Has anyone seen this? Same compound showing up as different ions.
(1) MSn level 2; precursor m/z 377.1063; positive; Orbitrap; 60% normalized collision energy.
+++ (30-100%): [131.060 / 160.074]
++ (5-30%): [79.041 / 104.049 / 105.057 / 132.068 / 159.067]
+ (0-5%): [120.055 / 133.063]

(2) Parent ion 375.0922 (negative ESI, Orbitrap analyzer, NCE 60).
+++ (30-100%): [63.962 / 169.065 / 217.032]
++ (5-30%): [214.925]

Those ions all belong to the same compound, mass 376.0990 from 377.1063 as [M+H]+; 376.0995 from 375.0922 as [M-H]-.
1. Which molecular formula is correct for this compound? C20H16N4O2S
2. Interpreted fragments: from the [M+H]+ precursor, 160.074 C8H8N4+; 159.067 C8H7N4+; 79.041 C5H5N+
3. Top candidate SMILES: c1(-c2cccnc2)cc(NS(=O)(=O)c2cccc(-c3ccccc3)c2)n[nH]1
